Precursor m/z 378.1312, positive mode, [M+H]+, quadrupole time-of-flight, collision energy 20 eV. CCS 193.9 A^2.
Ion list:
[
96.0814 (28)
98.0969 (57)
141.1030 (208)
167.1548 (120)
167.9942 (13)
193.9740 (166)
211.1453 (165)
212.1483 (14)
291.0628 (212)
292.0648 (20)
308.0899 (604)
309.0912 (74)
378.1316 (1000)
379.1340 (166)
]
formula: C18H23N3O2S2
name: N-({1-[2-(thiophen-3-yl)-1,3-thiazole-5-carbonyl]piperidin-3-yl}methyl)butanamide
smiles: CCCC(=O)NCC1CCCN(C(=O)c2cnc(-c3ccsc3)s2)C1
